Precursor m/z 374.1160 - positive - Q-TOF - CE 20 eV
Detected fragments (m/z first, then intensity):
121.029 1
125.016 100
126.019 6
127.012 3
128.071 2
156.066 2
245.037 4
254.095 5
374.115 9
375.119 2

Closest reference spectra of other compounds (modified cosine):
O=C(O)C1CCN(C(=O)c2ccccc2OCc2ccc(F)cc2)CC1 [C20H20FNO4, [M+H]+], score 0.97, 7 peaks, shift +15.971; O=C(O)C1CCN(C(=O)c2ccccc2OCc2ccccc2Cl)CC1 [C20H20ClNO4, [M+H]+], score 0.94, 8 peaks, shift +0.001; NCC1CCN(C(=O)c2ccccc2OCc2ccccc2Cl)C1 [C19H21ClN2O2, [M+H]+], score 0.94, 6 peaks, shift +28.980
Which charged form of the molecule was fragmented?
[M+H]+
Neutral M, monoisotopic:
373.1081
Formula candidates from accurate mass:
C20H20ClNO4 (+1.7 ppm), C17H17FN5O2P (-4.5 ppm), C11H25ClN5O3PS (-4.6 ppm), C15H29Cl2NOS2 (+5.3 ppm), C11H19ClF3N7S (+6.4 ppm); 115 CHNOPSFCl formulas within 10 ppm
Elemental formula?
C20H20ClNO4
Parent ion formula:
C20H21ClNO4+
Key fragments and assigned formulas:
245.037 C14H10ClO2+, 125.016 C7H6Cl+
Do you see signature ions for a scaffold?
125.016 = chlorobenzyl
In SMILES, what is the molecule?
O=C(O)C1CCN(C(=O)c2ccccc2OCc2ccc(Cl)cc2)CC1
Record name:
1-{2-[(4-chlorophenyl)methoxy]benzoyl}piperidine-4-carboxylic acid
